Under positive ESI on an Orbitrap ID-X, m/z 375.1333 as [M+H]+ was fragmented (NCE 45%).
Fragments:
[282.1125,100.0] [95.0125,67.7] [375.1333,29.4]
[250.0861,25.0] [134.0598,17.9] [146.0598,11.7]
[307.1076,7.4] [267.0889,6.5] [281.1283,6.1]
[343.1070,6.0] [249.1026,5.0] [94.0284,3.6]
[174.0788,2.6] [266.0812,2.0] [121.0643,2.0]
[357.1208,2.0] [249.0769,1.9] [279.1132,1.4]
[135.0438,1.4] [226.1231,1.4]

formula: C22H18N2O4
smiles: COc1ccccc1-c1c(NC(=O)c2ccco2)n(C)c2ccccc2c1=O
